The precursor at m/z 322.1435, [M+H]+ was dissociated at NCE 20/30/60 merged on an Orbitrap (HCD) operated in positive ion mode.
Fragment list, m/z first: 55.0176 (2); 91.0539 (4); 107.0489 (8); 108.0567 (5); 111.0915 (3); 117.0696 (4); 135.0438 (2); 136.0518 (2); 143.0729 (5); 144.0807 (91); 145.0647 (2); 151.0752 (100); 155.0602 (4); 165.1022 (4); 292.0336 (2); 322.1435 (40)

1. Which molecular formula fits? C20H19NO3
2. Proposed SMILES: COc1ccc(CC(=O)Nc2cccc3ccccc23)cc1OC
